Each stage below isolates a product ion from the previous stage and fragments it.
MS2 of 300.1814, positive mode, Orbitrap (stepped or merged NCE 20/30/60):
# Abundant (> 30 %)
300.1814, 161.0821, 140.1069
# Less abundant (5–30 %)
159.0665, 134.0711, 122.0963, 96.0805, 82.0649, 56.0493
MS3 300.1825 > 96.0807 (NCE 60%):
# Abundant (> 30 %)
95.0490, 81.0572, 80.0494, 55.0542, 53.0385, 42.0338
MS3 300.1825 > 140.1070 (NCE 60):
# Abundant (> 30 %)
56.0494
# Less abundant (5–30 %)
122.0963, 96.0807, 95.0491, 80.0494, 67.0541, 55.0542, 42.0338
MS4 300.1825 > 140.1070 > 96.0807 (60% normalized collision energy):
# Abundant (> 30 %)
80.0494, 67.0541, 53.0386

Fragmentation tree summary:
C16H22N5O+ -(C10H12N4O)-> C6H10N+
C16H22N5O+ -(C8H8N4)-> C8H14NO+ -(C2H4O)-> C6H10N+
Adduct: [M+H]+
Formula: C16H21N5O
Name: 3-(piperidin-4-yl)-N-[4-(4H-1,2,4-triazol-3-yl)phenyl]propanamide
Smiles: O=C(CCC1CCNCC1)Nc1ccc(-c2ncn[nH]2)cc1
